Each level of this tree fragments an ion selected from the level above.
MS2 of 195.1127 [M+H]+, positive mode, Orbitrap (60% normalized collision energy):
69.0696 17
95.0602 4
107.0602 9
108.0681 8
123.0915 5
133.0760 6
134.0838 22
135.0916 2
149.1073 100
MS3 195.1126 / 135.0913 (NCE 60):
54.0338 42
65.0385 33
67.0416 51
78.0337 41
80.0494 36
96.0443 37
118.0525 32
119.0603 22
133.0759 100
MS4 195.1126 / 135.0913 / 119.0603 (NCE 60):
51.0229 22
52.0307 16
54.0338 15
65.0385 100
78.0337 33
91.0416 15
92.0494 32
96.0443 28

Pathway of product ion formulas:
C10H15N2O2+, minus C2H4O2 gives C8H11N2+, minus CH4 gives C7H7N2+
1. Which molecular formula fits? C10H14N2O2
2. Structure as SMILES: CC1CCCn2c(CC(=O)O)cnc21
